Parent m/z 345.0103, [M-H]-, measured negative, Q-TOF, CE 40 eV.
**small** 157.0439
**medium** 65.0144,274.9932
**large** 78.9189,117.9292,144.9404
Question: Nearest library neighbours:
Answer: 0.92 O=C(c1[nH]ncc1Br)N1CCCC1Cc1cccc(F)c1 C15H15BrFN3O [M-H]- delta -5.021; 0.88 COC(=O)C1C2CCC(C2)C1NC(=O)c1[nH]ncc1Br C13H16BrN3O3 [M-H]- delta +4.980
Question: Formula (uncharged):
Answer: C13H11BrN6O
Question: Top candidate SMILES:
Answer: Cn1cnnc1-c1cccc(NC(=O)c2[nH]ncc2Br)c1
